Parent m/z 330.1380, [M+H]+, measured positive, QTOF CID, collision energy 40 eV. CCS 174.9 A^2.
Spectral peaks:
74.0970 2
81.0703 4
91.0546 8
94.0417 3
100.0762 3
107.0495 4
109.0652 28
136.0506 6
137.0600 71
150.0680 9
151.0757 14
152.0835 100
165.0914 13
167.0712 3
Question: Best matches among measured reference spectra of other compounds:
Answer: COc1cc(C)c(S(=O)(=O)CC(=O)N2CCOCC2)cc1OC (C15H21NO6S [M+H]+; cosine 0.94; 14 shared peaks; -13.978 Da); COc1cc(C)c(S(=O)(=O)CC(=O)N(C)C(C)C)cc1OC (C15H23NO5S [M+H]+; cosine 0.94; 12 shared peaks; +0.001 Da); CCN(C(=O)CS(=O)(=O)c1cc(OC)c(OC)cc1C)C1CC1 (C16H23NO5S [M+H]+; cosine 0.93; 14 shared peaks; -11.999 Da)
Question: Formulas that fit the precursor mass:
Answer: C11H19F4N5S (+3.0 ppm), C15H23NO5S (+3.1 ppm), C13H17F6N3 (-5.9 ppm); 44 CHNOPSFCl formulas within 10 ppm
Question: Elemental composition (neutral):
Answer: C15H23NO5S
Question: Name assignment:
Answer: 2-(4,5-dimethoxy-2-methylbenzenesulfonyl)-N,N-diethylacetamide
Question: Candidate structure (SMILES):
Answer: CCN(CC)C(=O)CS(=O)(=O)c1cc(OC)c(OC)cc1C
